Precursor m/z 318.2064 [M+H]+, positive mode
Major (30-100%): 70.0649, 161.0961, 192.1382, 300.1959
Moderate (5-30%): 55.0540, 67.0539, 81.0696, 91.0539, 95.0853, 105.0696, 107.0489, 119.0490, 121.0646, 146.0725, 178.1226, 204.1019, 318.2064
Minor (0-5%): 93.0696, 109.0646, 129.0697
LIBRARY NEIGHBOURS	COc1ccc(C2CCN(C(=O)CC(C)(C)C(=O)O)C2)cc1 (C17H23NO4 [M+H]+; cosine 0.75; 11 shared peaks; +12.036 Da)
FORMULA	C19H27NO3
NEUTRAL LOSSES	H2O (water) to 300.1959
DIAGNOSTIC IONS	91.0539 = benzyl/tropylium, 70.0649 = pyrrolinium (proline/pyrrolidine immonium)
GROUPS	amide; alcohol; methoxy; benzene ring; pyrrolidine
SMILES	COc1ccccc1C1CCCN1C(=O)CC1(O)CCCCC1
INSTRUMENT	Orbitrap ID-X
COLLISION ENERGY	stepped or merged NCE 15/20/30/60
